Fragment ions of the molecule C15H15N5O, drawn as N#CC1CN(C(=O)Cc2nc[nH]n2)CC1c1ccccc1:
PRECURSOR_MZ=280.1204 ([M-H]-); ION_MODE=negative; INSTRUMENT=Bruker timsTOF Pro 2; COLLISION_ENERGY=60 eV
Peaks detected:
strong (>30%): 82.0410
medium (5-30%): 80.0258 108.0202
weak (<5%): 81.0337
